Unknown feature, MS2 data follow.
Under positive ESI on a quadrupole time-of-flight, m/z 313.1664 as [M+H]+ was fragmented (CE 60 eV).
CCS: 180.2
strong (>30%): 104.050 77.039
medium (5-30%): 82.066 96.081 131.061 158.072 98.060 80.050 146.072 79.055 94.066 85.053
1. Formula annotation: C17H20N4O2
2. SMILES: O=C(Cn1cnc(-c2ccccc2)n1)N1CCOCC2(CC2)C1
